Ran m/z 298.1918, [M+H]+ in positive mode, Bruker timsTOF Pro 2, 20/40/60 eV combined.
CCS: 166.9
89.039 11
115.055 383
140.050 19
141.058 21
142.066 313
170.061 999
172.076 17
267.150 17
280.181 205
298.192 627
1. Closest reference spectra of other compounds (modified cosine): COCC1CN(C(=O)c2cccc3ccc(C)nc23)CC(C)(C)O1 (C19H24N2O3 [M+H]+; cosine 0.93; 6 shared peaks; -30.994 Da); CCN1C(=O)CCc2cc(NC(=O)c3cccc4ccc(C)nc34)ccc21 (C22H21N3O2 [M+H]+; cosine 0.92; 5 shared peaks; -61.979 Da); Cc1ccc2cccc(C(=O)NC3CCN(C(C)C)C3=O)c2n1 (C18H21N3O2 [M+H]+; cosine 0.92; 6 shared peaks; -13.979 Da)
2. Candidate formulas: C10H25ClFN7 (+0.4 ppm), C18H23N3O (+1.4 ppm), C15H24FN3O2 (-2.5 ppm), C13H23F4N3 (+5.8 ppm), C11H20FN9 (+6.6 ppm); 16 CHNOPSFCl formulas within 10 ppm
3. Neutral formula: C18H23N3O
4. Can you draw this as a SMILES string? CNCC1CCCN(C(=O)c2cccc3ccc(C)nc23)C1
